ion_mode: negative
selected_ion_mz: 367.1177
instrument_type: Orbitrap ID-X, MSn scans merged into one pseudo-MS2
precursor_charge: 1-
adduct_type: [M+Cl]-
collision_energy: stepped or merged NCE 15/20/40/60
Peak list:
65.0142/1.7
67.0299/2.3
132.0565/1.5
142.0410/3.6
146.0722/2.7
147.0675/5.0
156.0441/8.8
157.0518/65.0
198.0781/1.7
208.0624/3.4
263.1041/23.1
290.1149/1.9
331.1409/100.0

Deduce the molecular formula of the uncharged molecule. C17H16N8. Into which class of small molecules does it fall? Organoheterocyclic compounds / Benzimidazoles. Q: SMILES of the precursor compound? c1cc(Nc2cc(C3CC3)[nH]n2)nc(Nc2ccc3nc[nH]c3c2)n1.
